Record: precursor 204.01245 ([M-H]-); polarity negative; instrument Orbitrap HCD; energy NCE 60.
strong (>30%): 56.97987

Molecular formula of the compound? C10H7NO2S
Predicted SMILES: c1cccc(-c2ncc(C(=O)O)s2)c1
